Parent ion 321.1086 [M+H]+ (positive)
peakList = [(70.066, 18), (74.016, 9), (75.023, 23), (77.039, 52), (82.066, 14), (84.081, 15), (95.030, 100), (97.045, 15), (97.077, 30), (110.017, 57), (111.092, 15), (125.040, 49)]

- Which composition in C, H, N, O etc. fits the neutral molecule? C13H18F2N2O3S
- Putative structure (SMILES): COc1cc(S(=O)(=O)N2CCNCC(C)(F)C2)ccc1F
- Instrument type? Bruker timsTOF Pro 2
- Collision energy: 60 eV
- Collision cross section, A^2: 170.4
